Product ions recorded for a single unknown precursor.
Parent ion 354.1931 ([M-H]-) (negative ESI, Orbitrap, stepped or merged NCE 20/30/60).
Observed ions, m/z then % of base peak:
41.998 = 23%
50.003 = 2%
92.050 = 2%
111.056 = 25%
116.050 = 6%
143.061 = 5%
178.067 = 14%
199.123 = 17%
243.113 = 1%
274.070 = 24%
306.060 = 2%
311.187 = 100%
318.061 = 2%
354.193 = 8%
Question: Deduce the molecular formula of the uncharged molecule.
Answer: C19H25N5O2
Question: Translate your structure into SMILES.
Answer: CC(C)(C)c1nn(-c2ccccc2)cc1C(=O)NC1CCN(C(N)=O)C1
